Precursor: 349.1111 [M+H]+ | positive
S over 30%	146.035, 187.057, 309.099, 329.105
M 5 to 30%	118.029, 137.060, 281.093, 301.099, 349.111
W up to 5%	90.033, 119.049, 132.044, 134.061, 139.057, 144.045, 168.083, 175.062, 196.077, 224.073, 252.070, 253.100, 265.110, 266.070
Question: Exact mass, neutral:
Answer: 348.1034
Question: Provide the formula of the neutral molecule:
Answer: C16H14F2N4O3
Question: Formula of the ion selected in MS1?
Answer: C16H15F2N4O3+
Question: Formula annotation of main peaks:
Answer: 329.105 C16H14FN4O3+; 309.099 C16H13N4O3+; 187.057 C9H9F2O2+
Question: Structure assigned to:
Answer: N-{[4-(difluoromethoxy)-3-methoxyphenyl]methyl}-1H-1,2,3-benzotriazole-5-carboxamide
Question: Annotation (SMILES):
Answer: c1cc(C(=O)NCc2ccc(OC(F)F)c(OC)c2)cc2nn[nH]c12
Question: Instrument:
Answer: Bruker timsTOF Pro 2
Question: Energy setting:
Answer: 20 eV
Question: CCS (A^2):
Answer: 176.0
